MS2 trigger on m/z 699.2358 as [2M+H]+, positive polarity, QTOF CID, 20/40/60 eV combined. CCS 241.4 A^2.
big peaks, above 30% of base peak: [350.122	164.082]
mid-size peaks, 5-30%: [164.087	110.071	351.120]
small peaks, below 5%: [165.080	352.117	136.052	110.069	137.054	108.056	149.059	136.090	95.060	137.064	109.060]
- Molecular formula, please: C16H14F3N5O
- In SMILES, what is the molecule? Cn1cc(N2CCC(Nc3ccc(C(F)(F)F)cc3C#N)C2=O)cn1
